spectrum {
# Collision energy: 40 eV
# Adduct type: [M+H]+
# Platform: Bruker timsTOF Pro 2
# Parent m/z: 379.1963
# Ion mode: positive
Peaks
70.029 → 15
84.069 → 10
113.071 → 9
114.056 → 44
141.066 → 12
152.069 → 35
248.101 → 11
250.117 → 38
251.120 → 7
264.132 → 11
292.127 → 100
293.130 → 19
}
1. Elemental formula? C16H25F3N4O3
2. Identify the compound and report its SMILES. O=C1C(N2CCN(C(=O)N3CCOCC3)CC2)CCCN1CC(F)(F)F
